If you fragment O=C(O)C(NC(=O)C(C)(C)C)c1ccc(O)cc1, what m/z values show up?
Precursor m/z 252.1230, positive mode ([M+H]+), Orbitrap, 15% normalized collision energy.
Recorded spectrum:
intense (over 30%): 57.0699 [C4H9+], 102.0913 [C5H12NO+], 151.0391 [C8H7O3+]. moderate (5 to 30%): 122.0601 [C7H8NO+], 206.1178 [C12H16NO2+], 252.1232 [C13H18NO4+]. faint (up to 5%): 207.1014.
